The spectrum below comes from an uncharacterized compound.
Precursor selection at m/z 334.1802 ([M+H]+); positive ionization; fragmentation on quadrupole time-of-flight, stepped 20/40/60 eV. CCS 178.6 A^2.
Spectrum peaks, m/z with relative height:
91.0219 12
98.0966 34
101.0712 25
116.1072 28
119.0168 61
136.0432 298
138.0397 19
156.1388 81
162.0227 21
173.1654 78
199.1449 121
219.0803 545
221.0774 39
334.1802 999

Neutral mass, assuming [M+H]+: 334.1802 - 1.0073 = 333.1729 Da.
Of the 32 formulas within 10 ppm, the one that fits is C14H27N3O4S (+2.1 ppm, RDBE 3).
Fragments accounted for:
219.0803 C8H15N2O3S+, loss of C6H13NO
199.1449 C10H19N2O2+, loss of C4H9NO2S
173.1654 C9H21N2O+, loss of C5H7NO3S
156.1388 C9H18NO+, loss of C5H10N2O3S
136.0432 C4H10NO2S+, loss of C10H18N2O2
119.0168 C4H7O2S+, loss of C10H21N3O2
98.0966 C6H12N+, loss of C8H16N2O4S
This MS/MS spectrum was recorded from CC1CN(C(C)CNC(=O)NC2CCS(=O)(=O)C2)CC(C)O1, which has the formula C14H27N3O4S.
